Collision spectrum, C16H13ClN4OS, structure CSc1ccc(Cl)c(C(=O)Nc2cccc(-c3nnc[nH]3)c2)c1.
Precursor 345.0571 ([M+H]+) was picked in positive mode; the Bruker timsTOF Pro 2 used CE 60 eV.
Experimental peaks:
     Ion m/z    Rel. Int.   annotation
     77.0388           13        C6H5+
     90.0340            4       C6H4N+
    108.0032            7       C6H4S+
    113.0155           11      C6H6Cl+
    117.0451            5
    121.0109          100       C7H5S+
    122.0186           83       C7H6S+
    141.9644           14     C6H3ClS+
    142.9719           12     C6H4ClS+
    144.0559            5      C8H6N3+
    156.9878           39     C7H6ClS+
    170.9668           11    C7H4ClOS+
    184.9825           21    C8H6ClOS+
CCS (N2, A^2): 189.3
